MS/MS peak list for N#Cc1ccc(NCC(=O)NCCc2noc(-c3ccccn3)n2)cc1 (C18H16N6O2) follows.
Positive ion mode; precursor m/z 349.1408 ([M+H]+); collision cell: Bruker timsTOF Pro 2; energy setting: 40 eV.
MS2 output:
SMALL (0-5%): 69.046 [C3H5N2+],121.040,87.056 [C3H7N2O+],102.034 [C7H4N+],147.055 [C8H7N2O+] | MEDIUM (5-30%): 162.067 [C8H8N3O+],138.066 [C6H8N3O+],150.067,105.045,123.056,120.056 [C6H6N3+],104.049 [C7H6N+] | LARGE (30-100%): 131.061 [C8H7N2+],78.034 [C5H4N+],191.093 [C9H11N4O+],106.029,173.083 [C9H9N4+],174.067 [C9H8N3O+]
